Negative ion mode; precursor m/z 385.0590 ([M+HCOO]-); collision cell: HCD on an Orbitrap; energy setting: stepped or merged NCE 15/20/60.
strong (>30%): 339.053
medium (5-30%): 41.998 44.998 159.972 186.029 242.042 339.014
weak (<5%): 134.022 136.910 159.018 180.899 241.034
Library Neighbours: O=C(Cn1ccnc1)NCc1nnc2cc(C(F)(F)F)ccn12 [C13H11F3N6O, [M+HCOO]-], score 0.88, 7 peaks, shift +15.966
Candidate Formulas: C14H11F3N4OS (+0.7 ppm), C8H11ClF2N8O3 (-0.8 ppm), C9H14F5N2O4P (-1.0 ppm), C12H13F4N2O3P (+2.4 ppm); 56 CHNOPSFCl formulas within 5 ppm
Formula: C14H11F3N4OS
Diagnostic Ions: 41.998 = cyanate
Smiles: O=C(Cc1ccsc1)NCc1nnc2cc(C(F)(F)F)ccn12
